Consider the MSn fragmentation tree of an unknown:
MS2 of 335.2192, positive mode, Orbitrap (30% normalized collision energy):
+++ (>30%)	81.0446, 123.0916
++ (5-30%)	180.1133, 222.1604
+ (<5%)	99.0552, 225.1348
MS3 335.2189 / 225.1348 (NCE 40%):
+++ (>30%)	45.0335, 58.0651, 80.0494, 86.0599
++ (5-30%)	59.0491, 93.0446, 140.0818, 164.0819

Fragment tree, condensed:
C16H27N6O2+, minus C6H10N2 gives C10H17N4O2+
- Ionization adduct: [M+H]+
- State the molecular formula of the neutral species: C16H26N6O2
- Propose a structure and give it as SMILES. O=c1[nH]nc(C2CC(OC)CN2Cc2ccnn2C(C)C)n1CC
